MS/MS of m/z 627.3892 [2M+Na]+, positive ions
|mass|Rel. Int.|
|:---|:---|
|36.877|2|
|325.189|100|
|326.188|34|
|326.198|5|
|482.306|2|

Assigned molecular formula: C18H26N2O2
Fragmentation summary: 325.189 C18H26N2NaO2+
Which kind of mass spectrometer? Bruker timsTOF Pro 2
Collision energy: 20 eV
Collision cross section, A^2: 264.7
